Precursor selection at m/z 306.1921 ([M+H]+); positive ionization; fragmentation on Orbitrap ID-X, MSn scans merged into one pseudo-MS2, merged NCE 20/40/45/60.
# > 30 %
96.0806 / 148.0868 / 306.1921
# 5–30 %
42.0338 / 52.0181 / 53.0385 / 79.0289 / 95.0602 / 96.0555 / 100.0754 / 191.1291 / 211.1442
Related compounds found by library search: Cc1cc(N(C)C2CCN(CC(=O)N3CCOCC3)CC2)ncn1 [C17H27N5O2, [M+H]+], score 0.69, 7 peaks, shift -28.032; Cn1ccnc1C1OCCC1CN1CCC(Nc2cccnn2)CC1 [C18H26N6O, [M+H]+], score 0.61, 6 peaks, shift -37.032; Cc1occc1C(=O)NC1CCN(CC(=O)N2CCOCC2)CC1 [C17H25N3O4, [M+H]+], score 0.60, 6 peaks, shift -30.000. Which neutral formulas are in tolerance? C15H23N5O2 (-1.2 ppm), C10H24ClN9 (+1.7 ppm), C10H23F4N5O (+3.1 ppm), C14H27NO6 (+3.2 ppm), C12H24FN5O3 (-4.9 ppm); 6 CHNOPSFCl formulas within 5 ppm. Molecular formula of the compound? C15H23N5O2. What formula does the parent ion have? C15H24N5O2+. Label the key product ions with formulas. 148.0868 C8H10N3+, 100.0754 C5H10NO+, 96.0806 C6H10N+, 95.0602 C5H7N2+, 42.0338 C2H4N+. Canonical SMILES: O=C(CN1CCC(Nc2ccncn2)CC1)N1CCOCC1.
